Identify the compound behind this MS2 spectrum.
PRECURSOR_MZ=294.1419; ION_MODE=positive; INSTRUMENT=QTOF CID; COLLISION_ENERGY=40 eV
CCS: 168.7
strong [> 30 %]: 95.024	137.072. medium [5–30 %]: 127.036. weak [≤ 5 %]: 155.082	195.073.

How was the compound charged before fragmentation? [M+H]+
Which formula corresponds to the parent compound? C15H17F2N3O
Please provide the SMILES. C(c1cc(F)cc(F)c1)N(C)C(=O)c1cn(C(C)C)cn1
